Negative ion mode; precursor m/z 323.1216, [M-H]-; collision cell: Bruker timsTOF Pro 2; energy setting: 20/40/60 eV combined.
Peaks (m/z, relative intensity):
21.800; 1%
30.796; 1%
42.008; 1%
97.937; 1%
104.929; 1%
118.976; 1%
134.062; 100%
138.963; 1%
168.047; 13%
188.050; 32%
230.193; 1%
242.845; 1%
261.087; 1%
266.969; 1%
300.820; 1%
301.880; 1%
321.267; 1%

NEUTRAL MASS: 324.1285
PRECURSOR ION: C16H17F2N2O3-
FRAGMENTS: 168.047 C8H7FNO2-
FORMULA: C16H18F2N2O3
RDBE: 8
GROUPS: amide; benzene ring
SMILES: O=C(NCC(=O)N1CCOc2ccccc21)C1CCC(F)(F)C1
